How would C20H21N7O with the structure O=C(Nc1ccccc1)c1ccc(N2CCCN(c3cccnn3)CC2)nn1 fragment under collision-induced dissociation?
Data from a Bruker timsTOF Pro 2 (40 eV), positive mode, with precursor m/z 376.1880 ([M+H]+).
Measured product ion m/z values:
**strong (over 30%)** 134.0715,136.0876,162.1031,255.1260,283.1307
**medium (5 to 30%)** 95.0611,108.0563,148.0513,185.0849,199.0993,213.1141,227.0936,253.1089
**weak (up to 5%)** 131.0610,170.0714,184.0846,227.1289,281.1405
